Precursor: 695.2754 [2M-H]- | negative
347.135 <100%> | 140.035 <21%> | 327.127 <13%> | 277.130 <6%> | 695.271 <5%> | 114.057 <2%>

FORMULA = C14H19F3N4O3
PRECURSOR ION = C28H37F6N8O6-
SMILES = FC(F)(F)C(NC(=O)NC1CC(C(=O)O)C1)c1c(C)nn(C)c1C
INSTRUMENT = Bruker timsTOF Pro 2
COLLISION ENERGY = stepped 20/40/60 eV
CCS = 239.1
